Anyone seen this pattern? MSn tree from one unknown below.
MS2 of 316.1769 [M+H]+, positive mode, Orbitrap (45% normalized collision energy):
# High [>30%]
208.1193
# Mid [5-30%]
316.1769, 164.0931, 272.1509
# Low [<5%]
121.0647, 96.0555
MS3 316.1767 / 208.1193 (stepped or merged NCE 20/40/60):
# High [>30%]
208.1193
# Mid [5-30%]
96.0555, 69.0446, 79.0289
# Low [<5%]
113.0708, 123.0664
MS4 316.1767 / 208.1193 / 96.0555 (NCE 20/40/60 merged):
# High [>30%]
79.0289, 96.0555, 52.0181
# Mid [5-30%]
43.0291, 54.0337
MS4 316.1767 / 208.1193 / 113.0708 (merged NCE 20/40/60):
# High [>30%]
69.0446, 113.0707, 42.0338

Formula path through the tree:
C16H22N5O2+, minus C7H8O gives C9H14N5O+
- So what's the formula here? C16H21N5O2
- So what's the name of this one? 6-amino-5-(4-methoxybenzyl)-2-(4-morpholinyl)-4-pyrimidinylamine
- Please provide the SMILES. COc1ccc(Cc2c(N)nc(N3CCOCC3)nc2N)cc1
